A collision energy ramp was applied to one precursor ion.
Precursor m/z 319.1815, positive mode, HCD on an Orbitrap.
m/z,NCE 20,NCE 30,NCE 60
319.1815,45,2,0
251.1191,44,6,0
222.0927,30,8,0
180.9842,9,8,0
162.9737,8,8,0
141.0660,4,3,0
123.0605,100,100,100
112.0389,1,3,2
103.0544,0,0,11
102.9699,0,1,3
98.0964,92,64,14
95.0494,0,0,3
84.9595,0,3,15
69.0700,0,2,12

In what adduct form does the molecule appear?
[M+H]+
Assigned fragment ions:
251.1191 C13H16FN2O2+, 222.0927 C12H13FNO2+, 123.0605 C8H8F+, 103.0544 C8H7+, 98.0964 C6H12N+, 69.0700 C5H9+
What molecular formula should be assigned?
C18H23FN2O2
Report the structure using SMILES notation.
Cc1cccc(F)c1CNC(=O)C1CC(=O)N(C2CCCC2)C1
